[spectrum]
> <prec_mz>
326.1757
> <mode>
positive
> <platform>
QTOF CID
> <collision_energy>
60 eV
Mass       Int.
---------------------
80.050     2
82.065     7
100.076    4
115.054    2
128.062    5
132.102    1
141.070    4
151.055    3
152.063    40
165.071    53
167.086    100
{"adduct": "[M+H]+", "neutral_mass": "325.1678", "precursor_ion": "C20H24NO3+", "fragments": "167.086 C13H11+, 165.071 C13H9+, 152.063 C12H8+", "formula": "C20H23NO3", "rdbe": "10", "smiles": "COC1CC(CO)N(C(=O)Cc2ccc(-c3ccccc3)cc2)C1"}
